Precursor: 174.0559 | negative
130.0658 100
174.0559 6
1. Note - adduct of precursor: [M-H]-
2. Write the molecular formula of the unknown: C10H9NO2
3. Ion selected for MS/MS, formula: C10H8NO2-
4. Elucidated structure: Cc1ccc2cc(C(=O)O)[nH]c2c1
5. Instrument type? Orbitrap ID-X
6. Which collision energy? 20% (normalized)
